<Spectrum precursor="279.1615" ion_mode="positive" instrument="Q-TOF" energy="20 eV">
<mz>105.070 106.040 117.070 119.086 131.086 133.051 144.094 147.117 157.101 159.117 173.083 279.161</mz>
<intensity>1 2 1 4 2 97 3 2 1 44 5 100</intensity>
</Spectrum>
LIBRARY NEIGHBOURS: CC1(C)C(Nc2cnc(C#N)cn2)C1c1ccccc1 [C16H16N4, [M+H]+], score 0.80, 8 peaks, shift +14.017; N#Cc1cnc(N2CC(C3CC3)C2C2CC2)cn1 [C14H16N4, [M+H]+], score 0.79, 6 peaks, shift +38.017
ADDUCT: [M+H]+
FORMULA: C17H18N4
GROUPS: nitrile; benzene ring; pyrrolidine
SMILES: Cc1cc(C)cc(C2CCN(c3cnc(C#N)cn3)C2)c1
